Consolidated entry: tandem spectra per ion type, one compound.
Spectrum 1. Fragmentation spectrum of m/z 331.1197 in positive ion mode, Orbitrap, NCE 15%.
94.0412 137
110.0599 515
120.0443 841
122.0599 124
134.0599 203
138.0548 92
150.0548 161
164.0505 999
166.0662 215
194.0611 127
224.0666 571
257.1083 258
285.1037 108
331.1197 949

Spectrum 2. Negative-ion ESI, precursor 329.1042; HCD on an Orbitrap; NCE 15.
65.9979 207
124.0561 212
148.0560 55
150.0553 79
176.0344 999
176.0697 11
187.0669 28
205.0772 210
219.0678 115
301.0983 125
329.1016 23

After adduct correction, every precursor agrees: 330.1124 from 331.1197 as [M+H]+; 330.1115 from 329.1042 as [M-H]-.
What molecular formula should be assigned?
C16H15FN4O3
MS2 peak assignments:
from the [M-H]- precursor, 124.0561 C7H7FN-
Output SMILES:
C(O)(Cn1cc(C(=O)Nc2cccc(F)c2C)nn1)c1ccco1
